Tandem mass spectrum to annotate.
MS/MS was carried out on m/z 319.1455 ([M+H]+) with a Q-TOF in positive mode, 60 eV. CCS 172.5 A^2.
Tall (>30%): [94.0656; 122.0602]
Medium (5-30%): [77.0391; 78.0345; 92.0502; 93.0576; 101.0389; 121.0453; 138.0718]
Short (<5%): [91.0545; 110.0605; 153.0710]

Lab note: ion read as [M+H]+, so M = 319.1455 - 1.0073 = 318.1382 Da.
46 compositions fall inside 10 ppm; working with C17H19FN2O3 (+0.8 ppm; RDBE 9).
Fragment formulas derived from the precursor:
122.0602 C7H8NO+, loss of C10H12FNO2
121.0453 C8H6F+, loss of C9H14N2O3
101.0389 C8H5+, loss of C9H15FN2O3
94.0656 C6H8N+, loss of C11H12FNO3
93.0576 C6H7N+, loss of C11H13FNO3
Each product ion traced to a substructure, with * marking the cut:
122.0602 *Cc1ccc(C)[nH]c1=O
121.0453 *C(*)(C)c1ccccc1F
On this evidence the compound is 2-(2-fluorophenyl)-2-methoxy-N-[(6-methyl-2-oxo-1,2-dihydropyridin-3-yl)methyl]propanamide (C17H19FN2O3), SMILES COC(C)(C(=O)NCc1ccc(C)[nH]c1=O)c1ccccc1F.
Note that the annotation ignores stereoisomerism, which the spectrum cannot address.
